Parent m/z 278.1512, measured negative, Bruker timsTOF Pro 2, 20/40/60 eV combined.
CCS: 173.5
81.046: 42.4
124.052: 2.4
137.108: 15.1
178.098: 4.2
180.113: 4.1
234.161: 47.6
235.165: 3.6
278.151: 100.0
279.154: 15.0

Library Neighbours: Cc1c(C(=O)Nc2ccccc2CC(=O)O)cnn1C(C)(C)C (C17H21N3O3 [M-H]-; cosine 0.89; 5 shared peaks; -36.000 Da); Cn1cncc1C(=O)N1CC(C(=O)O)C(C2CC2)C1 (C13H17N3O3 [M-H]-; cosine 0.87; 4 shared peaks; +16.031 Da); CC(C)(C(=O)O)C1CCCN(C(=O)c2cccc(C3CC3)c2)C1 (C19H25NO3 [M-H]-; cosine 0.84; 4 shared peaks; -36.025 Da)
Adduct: [M-H]-
Formula: C14H21N3O3
Fragments: 234.161 C13H20N3O-; 180.113 C9H14N3O-; 178.098 C9H12N3O-; 137.108 C8H13N2-; 81.046 C4H5N2-
Smiles: Cc1c(C(=O)N2CCC(C(=O)O)C2)cnn1C(C)(C)C
